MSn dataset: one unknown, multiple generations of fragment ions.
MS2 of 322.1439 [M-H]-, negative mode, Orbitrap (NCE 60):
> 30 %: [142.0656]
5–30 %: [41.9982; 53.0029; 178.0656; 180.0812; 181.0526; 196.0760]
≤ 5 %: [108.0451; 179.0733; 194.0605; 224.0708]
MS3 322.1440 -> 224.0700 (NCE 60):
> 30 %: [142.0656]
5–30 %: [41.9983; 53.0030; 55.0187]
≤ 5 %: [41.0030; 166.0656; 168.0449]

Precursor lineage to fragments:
C20H20NO3- -(C6H10O)-> C14H10NO2-
{"formula": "C20H21NO3", "name": "N-(1-naphthyl)-2-oxo-1-oxaspiro[4.5]decane-4-carboxamide", "smiles": "O=C1CC(C(=O)Nc2cccc3ccccc23)C2(CCCCC2)O1"}
